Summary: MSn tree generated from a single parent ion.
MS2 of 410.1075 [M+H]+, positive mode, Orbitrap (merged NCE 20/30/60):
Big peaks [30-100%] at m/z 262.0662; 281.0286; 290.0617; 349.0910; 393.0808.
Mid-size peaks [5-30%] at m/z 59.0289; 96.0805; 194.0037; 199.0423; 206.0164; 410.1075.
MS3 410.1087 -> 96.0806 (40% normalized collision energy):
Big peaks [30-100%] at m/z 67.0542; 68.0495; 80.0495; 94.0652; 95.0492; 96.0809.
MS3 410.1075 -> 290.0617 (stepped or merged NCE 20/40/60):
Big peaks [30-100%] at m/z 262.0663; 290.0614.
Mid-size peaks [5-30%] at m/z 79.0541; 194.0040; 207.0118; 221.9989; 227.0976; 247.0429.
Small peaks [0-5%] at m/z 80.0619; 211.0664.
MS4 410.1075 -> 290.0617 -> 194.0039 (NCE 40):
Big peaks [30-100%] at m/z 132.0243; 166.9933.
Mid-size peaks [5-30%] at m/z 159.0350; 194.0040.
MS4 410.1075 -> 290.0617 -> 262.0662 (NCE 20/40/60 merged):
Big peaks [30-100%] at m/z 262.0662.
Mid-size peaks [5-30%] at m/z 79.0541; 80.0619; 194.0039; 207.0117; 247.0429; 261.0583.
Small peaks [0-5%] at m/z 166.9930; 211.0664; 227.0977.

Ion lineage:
C19H19ClF2N3O3+ -(C13H9ClF2N2O3)-> C6H10N+
FORMULA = C19H18ClF2N3O3
CLASS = Quinoline carboxylic acids
SMILES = NC1CN(c2c(F)cc3c(=O)c(C(=O)O)cn(C4CC4F)c3c2Cl)CC12CC2
NAME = Sitafloxacin
